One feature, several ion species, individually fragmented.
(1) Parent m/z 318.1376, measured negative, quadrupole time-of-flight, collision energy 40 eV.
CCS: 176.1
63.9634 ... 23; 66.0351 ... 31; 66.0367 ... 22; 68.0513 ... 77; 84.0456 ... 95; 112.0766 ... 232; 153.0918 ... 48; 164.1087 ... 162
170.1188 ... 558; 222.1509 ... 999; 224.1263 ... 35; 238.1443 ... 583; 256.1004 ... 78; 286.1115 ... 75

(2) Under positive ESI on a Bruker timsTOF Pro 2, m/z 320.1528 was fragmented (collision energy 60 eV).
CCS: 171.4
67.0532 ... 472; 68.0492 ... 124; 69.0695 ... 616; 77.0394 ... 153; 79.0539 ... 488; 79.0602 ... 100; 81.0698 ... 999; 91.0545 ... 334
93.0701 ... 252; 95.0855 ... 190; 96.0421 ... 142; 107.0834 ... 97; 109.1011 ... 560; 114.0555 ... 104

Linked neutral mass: 319.1449 from 318.1376 as [M-H]-; 319.1455 from 320.1528 as [M+H]+
formula	C14H25NO5S
fragments	from the [M-H]- precursor, 238.1443 C13H20NO3-; 222.1509 C13H20NO2-; 170.1188 C9H16NO2-; 164.1087 C10H14NO-; 112.0766 C6H10NO-
smiles	COC1CS(=O)(=O)CC1NC(=O)C1CC(C)(C)OC1(C)C
name	N-(4-methoxy-1,1-dioxo-1lambda6-thiolan-3-yl)-2,2,5,5-tetramethyloxolane-3-carboxamide
